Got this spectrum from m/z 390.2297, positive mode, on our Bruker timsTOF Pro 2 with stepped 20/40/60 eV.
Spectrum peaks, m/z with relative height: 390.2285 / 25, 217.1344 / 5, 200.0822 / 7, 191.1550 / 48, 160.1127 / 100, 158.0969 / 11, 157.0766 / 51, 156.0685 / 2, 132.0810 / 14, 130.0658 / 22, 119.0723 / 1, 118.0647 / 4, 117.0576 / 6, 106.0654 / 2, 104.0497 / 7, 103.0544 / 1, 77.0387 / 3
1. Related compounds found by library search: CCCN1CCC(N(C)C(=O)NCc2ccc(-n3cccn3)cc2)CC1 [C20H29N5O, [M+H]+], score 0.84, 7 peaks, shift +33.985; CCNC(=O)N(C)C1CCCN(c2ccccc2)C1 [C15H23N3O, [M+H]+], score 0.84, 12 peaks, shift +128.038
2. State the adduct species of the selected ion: [M+H]+
3. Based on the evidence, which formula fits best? C23H27N5O
4. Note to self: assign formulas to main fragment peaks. 191.1550 C12H19N2+, 160.1127 C11H14N+, 157.0766 C10H9N2+, 132.0810 C9H10N+, 130.0658 C9H8N+
5. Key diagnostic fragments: 77.0387 = phenyl
6. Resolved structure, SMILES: CN(C(=O)NCc1ccccc1-n1cccn1)C1CCCN(c2ccccc2)C1
